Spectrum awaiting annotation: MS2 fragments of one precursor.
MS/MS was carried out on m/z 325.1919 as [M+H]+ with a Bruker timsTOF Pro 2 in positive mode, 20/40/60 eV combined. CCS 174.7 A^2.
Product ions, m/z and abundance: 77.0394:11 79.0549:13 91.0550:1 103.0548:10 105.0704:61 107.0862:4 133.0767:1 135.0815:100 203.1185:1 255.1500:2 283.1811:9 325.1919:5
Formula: C20H24N2O2
Smiles: COc1ccc(C)cc1CN1CCCN(C(C)=O)c2ccccc21
